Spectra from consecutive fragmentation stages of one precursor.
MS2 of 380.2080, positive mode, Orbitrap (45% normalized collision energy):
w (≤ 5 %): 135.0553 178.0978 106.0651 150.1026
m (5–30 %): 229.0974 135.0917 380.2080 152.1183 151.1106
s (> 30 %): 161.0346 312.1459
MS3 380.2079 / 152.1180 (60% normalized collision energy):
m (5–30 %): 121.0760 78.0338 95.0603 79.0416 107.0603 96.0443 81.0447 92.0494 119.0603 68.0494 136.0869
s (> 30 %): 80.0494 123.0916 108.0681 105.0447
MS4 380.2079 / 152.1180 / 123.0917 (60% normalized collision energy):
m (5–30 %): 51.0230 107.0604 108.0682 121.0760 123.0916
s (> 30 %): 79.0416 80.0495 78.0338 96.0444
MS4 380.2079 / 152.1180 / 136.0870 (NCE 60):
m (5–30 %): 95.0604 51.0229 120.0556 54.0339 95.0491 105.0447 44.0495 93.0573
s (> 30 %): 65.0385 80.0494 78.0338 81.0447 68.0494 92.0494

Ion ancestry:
C21H26N5O2+, minus C13H12N2O2 gives C8H14N3+, minus CH3N gives C7H11N2+
C21H26N5O2+, minus C13H12N2O2 gives C8H14N3+, minus CH4 gives C7H10N3+
- Precursor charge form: [M+H]+
- Which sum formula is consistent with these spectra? C21H25N5O2
- Name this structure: 1-cyclopentyl-N-{[2-(dimethylamino)pyridin-4-yl]methyl}-2-oxo-2,3-dihydro-1H-1,3-benzodiazole-5-carboxamide
- Structure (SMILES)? CN(C)c1cc(CNC(=O)c2ccc3c(c2)[nH]c(=O)n3C2CCCC2)ccn1
